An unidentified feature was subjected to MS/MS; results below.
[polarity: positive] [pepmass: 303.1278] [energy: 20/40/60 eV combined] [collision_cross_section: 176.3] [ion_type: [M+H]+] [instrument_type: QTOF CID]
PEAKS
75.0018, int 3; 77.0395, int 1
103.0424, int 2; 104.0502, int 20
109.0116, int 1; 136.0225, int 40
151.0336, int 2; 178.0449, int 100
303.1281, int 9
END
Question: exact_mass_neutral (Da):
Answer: 302.1201
Question: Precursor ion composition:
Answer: C15H19N4OS+
Question: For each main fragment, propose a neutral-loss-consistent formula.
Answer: 178.0449 C8H8N3S+
Question: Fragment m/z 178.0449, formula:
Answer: C8H8N3S+
Question: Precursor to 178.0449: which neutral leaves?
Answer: C7H11NO
Question: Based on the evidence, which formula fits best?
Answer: C15H18N4OS
Question: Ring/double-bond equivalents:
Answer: 9
Question: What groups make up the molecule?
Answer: urea, benzene ring
Question: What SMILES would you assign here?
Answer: O=C(Nc1nc(-c2ccccc2)ns1)NC1CCCCC1
Question: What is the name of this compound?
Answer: 1-cyclohexyl-3-(3-phenyl-1,2,4-thiadiazol-5-yl)urea
